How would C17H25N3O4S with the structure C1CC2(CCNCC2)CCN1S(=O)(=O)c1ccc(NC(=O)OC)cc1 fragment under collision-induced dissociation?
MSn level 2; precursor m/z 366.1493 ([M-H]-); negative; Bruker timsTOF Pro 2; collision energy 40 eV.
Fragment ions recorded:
MAJOR: 334.124 [C16H20N3O3S-] / 181.993 [C7H4NO3S-] / 117.022 [C7H3NO-]
MODERATE: 217.104 / 180.984 [C7H3NO3S-] / 134.024 [C7H4NO2-] / 118.030 [C7H4NO-]
MINOR: 217.100 [C9H17N2O2S-] / 133.041
Ion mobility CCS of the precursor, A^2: 192.1
